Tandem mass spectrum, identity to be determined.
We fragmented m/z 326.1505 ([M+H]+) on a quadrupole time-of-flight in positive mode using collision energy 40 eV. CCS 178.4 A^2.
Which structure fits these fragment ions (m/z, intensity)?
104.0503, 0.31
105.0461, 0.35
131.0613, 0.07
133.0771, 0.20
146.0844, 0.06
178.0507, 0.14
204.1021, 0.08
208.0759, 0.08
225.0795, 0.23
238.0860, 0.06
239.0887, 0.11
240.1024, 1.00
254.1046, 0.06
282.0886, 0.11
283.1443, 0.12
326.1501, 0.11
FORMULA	C18H19N3O3
SMILES	C(C)N1C(=O)NC2CC1(c1cccnc1)Oc1c(OC)cccc12
